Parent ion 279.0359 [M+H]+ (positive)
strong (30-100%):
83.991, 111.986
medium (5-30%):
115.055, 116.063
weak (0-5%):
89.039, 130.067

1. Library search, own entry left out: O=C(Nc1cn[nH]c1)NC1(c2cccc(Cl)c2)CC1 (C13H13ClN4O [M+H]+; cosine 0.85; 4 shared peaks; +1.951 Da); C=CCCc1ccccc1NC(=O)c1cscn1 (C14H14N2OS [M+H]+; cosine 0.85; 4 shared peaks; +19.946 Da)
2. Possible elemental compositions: C13H11ClN2OS (+2.0 ppm), C8H11ClF4N2S (+6.7 ppm), C8H17ClFO3PS (-8.0 ppm), C14H6N4OS (+8.6 ppm); 55 CHNOPSFCl formulas within 10 ppm
3. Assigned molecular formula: C13H11ClN2OS
4. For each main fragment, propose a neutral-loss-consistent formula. 115.055 C9H7+; 111.986 C4H2NOS+; 83.991 C3H2NS+
5. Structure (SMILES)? O=C(c1cscn1)N1CCc2ccc(Cl)cc2C1
6. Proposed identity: 7-chloro-2-(1,3-thiazole-4-carbonyl)-1,2,3,4-tetrahydroisoquinoline
7. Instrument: Bruker timsTOF Pro 2
8. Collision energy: 60 eV
9. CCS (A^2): 159.1
